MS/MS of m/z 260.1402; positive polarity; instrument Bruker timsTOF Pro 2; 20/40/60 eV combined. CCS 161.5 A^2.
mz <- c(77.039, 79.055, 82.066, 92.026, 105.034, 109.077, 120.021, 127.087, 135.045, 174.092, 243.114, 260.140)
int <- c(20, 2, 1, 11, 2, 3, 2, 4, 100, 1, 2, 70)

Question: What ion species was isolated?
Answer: [M+H]+
Question: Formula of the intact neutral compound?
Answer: C14H17N3O2
Question: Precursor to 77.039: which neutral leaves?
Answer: C8H13N3O2
Question: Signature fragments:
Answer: 77.039 = phenyl
Question: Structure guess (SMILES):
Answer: COc1ccccc1-c1nc(C2CCNCC2)no1
